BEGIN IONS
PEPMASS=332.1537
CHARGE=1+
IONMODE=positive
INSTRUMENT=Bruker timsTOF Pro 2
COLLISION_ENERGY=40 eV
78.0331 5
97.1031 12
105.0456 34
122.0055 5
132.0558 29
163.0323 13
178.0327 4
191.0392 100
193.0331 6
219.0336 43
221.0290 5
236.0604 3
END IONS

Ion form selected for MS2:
[M+H]+
Q: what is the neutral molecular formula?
C16H21N5OS
Which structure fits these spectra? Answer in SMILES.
c1(SCC(=O)NC2CCCCC2C)n[nH]c(-c2ccccn2)n1
Q: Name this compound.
N-(2-methylcyclohexyl)-2-{[5-(pyridin-2-yl)-1H-1,2,4-triazol-3-yl]sulfanyl}acetamide
